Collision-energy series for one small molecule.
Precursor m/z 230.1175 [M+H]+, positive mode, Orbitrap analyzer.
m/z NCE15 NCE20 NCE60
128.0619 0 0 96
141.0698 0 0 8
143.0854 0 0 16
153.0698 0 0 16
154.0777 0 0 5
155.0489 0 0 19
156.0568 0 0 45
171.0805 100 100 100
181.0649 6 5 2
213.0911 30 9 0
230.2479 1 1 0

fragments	213.0911 C14H13O2+, 171.0805 C12H11O+, 153.0698 C12H9+, 143.0854 C11H11+, 128.0619 C10H8+
formula	C14H15NO2
smiles	O=C(CC(N)c1cccc2ccccc12)OC
